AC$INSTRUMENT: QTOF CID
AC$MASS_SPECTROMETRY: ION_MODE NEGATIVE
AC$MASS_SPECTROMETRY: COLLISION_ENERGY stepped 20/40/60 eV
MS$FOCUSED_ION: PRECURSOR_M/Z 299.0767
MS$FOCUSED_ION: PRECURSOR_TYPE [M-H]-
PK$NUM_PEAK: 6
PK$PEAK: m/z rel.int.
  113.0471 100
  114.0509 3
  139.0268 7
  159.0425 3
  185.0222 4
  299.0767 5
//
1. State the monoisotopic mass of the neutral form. 300.0834
2. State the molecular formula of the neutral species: C12H11F3N4O2
3. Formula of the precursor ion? C12H10F3N4O2-
4. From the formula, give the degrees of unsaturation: 8
5. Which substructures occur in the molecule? amide; benzene ring; trifluoromethyl
6. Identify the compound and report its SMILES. c1cc(CC(=O)NCc2n[nH]c(=O)[nH]2)ccc1C(F)(F)F
